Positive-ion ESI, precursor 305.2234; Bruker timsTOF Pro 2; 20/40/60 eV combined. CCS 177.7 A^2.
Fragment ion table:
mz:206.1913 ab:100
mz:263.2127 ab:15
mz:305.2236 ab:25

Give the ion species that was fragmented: [M+H]+. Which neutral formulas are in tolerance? C11H28N8S (+1.2 ppm), C16H33O3P (-2.0 ppm), C17H33ClO2 (-2.6 ppm), C18H28N2O2 (+3.4 ppm), C13H29ClN6 (+6.2 ppm); 10 CHNOPSFCl formulas within 10 ppm. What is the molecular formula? C18H28N2O2. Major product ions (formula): 263.2127 C16H27N2O+; 206.1913 C14H24N+. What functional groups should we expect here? amide, piperidine. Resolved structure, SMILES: CC(=O)NCC(=O)N1CCC2(CC1)C1CC3CC(C1)CC2C3. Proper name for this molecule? N-(2-oxo-2-{spiro[adamantane-2,4'-piperidin]-1'-yl}ethyl)acetamide.
